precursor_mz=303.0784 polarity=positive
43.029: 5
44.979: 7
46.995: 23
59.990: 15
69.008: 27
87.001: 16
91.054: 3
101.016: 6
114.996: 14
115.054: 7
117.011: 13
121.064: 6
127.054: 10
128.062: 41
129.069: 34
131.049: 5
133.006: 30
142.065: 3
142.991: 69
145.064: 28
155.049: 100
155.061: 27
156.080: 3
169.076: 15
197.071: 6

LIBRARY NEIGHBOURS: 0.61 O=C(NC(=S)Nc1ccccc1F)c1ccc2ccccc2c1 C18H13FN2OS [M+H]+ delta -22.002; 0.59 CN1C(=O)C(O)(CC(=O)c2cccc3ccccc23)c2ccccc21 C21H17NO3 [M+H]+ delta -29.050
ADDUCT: [M+H]+
FORMULA: C15H14N2O3S
SMILES: COC(=O)C1=C(C)N=C2SCC(=O)N2C1c1ccccc1
INSTRUMENT: Orbitrap ID-X
COLLISION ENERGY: NCE 60%
